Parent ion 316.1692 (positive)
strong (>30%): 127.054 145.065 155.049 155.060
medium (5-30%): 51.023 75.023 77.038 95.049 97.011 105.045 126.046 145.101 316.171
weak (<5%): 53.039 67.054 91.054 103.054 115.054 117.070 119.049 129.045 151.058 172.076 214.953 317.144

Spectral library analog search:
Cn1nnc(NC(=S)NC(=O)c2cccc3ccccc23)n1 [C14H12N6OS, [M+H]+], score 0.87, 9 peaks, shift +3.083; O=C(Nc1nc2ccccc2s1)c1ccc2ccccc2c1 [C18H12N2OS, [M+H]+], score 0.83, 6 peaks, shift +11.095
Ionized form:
[M+H-H2O]+
Possible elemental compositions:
C22H23NO2 (-1.2 ppm), C17H24ClN5 (+1.4 ppm), C9H22F3N7O3 (-3.4 ppm); 17 CHNOPSFCl formulas within 5 ppm
MolecularFormula:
C22H23NO2
Formula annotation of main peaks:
155.049 C11H7O+, 145.101 C11H13+, 145.065 C10H9O+, 127.054 C10H7+, 126.046 C10H6+, 77.038 C6H5+, 75.023 C6H3+, 51.023 C4H3+
Any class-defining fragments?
91.054 = benzyl/tropylium, 77.038 = phenyl
Annotated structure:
C(CC(C)(O)CNC(=O)c1cccc2ccccc12)c1ccccc1
MS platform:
Orbitrap ID-X, MSn scans merged into one pseudo-MS2
CE:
merged NCE 20/30/40/60
